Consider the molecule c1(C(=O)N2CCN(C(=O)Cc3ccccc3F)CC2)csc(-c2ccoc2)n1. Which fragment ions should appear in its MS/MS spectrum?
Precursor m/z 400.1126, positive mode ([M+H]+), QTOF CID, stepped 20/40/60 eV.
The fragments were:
dominant, 30-100%: 177.996 [C8H4NO2S+] 264.081 400.113 [C20H19FN3O3S+] 221.038 [C10H9N2O2S+] | intermediate, 5-30%: 109.045 [C7H6F+] 150.001 [C7H4NOS+] 106.029 [C6H4NO+] 177.012 [C8H5N2OS+]
CCS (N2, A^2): 180.7
